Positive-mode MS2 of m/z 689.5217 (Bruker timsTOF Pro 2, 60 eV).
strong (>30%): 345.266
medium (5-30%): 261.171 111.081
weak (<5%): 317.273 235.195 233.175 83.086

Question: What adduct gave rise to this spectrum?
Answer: [2M+H]+
Question: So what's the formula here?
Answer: C20H32N4O
Question: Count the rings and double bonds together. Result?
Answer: 7
Question: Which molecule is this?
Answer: 4-[3-(piperidin-4-yl)-1H-pyrazol-5-yl]-1-(1-propylcyclopropanecarbonyl)piperidine
Question: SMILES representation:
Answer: CCCC1(C(=O)N2CCC(c3cc(C4CCNCC4)n[nH]3)CC2)CC1
